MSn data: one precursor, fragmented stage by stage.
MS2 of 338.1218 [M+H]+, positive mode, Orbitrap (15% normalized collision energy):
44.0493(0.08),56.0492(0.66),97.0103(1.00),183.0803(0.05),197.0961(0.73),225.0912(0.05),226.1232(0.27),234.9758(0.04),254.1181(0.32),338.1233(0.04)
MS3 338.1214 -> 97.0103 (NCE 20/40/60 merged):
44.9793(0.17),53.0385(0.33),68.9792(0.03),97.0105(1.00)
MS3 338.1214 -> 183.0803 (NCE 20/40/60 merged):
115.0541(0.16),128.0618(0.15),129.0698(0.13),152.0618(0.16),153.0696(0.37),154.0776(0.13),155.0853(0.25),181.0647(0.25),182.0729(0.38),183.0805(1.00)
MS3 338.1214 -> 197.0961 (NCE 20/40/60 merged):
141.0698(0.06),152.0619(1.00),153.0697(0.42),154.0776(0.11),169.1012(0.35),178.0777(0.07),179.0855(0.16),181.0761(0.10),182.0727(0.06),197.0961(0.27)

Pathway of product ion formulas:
C20H20NO2S+ -(C15H15NO2)-> C5H5S+
C20H20NO2S+ -(C7H9NOS)-> C13H11O+
C20H20NO2S+ -(C6H7NOS)-> C14H13O+
{"formula": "C20H19NO2S", "smiles": "c1(-c2ccccc2)ccc(OC(C)C(=O)NCc2cccs2)cc1", "name": "2-([1,1'-biphenyl]-4-yloxy)-N-(2-thienylmethyl)propanamide"}
